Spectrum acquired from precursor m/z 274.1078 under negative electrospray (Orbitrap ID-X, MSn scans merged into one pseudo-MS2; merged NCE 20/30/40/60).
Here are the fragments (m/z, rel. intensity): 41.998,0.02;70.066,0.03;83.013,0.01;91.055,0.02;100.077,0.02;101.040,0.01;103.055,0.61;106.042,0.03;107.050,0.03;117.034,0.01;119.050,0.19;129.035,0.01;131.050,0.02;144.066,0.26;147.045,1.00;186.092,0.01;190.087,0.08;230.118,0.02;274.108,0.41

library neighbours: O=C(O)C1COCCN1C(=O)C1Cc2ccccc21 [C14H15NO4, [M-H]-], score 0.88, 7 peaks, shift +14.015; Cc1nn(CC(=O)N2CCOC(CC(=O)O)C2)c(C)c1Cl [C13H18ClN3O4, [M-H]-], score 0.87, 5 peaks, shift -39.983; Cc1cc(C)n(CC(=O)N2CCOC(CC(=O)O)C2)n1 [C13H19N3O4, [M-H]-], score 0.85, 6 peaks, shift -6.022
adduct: [M-H]-
formula: C15H17NO4
fragments: 190.087 C11H12NO2-; 144.066 C6H10NO3-; 119.050 C8H7O-; 103.055 C8H7-
groups: carboxylic acid, amide, benzene ring, morpholine
smiles: O=C(O)CC1CN(C(=O)C2Cc3ccccc32)CCO1
